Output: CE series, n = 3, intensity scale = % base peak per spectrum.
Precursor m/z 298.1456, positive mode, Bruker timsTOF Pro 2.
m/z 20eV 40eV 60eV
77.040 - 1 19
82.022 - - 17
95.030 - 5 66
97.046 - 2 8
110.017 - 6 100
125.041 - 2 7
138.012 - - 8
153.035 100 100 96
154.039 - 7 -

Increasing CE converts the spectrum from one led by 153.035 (C8H6FO2+) to one led by 110.017 (C6H3FO+).
Adduct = [M+H]+
Fragments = 153.035 C8H6FO2+; 110.017 C6H3FO+; 95.030 C6H4F+; 82.022 C5H3F+
Formula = C15H20FNO4
Smiles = COc1ccc(C(=O)N(CC(=O)O)CC(C)(C)C)c(F)c1
